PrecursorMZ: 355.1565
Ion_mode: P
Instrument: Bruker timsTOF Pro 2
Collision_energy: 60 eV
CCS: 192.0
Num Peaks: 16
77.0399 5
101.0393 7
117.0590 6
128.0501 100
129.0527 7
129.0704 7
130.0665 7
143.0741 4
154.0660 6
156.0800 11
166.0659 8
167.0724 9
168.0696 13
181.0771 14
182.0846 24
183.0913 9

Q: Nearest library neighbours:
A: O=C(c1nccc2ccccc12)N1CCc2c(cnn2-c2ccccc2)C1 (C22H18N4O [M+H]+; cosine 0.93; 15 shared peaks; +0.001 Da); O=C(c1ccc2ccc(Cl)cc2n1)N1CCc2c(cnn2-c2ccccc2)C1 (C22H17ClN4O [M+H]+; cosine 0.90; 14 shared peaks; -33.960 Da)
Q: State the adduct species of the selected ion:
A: [M+H]+
Q: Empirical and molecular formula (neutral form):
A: C22H18N4O
Q: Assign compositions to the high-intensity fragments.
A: 182.0846 C12H10N2+, 181.0771 C12H9N2+, 168.0696 C11H8N2+, 167.0724 C12H9N+, 166.0659 C12H8N+, 156.0800 C11H10N+, 130.0665 C9H8N+, 128.0501 C9H6N+
Q: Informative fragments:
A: 77.0399 = phenyl
Q: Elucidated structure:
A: n1(-c2ccccc2)ncc2c1CCN(C(=O)c1ccc3ccccc3n1)C2
